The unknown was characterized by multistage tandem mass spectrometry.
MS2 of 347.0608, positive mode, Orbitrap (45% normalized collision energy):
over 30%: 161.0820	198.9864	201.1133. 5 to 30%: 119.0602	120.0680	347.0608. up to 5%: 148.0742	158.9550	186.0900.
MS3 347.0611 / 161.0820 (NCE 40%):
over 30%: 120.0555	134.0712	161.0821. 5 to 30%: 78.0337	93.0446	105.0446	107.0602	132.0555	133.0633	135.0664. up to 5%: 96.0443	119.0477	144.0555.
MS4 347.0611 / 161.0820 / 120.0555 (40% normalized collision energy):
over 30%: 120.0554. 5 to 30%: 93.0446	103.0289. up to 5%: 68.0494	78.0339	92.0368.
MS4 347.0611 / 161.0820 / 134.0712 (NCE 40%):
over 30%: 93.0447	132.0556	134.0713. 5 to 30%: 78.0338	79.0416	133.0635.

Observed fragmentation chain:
C14H16BrN6+, minus C6H7BrN2 gives C8H9N4+, minus C2H3N gives C6H6N3+
C14H16BrN6+, minus C6H7BrN2 gives C8H9N4+, minus CHN gives C7H8N3+
Adduct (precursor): [M+H]+
Identify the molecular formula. C14H15BrN6
Give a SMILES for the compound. Cn1c(N2CC(Cn3cc(Br)cn3)C2)nc2cccnc21
